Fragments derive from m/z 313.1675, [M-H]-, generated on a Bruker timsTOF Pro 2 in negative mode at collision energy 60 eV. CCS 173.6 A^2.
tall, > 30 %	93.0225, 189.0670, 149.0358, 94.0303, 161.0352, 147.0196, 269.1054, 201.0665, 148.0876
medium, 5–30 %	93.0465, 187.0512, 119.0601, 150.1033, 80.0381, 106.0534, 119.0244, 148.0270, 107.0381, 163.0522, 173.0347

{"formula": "C17H22N4O2", "groups": "amide, pyridine, piperidine, imidazole", "smiles": "CC(C)Oc1cncc(C(=O)N2CCCC(c3ncc[nH]3)C2)c1"}
